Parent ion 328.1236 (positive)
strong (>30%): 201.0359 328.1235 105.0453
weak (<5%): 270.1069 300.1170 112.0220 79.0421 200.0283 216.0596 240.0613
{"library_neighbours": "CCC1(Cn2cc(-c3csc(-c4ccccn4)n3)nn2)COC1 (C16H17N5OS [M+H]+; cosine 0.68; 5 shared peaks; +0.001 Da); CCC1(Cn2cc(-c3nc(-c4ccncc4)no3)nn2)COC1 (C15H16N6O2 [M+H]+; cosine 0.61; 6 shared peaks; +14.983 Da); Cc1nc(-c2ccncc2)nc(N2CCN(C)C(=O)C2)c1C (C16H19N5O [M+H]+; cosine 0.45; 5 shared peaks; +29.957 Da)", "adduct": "[M+H]+", "candidate_formulas": "C13H24ClFNO3P (-1.0 ppm), C16H17N5OS (+2.9 ppm), C12H25NO5S2 (-3.3 ppm), C12H17N5O6 (-4.8 ppm); 50 CHNOPSFCl formulas within 10 ppm", "formula": "C16H17N5OS", "precursor_ion": "C16H18N5OS+", "fragments": "105.0453 C6H5N2+", "smiles": "CCC1(Cn2cc(-c3csc(-c4ccncc4)n3)nn2)COC1", "instrument": "Bruker timsTOF Pro 2", "collision_energy": "stepped 20/40/60 eV", "ccs": "190.3"}
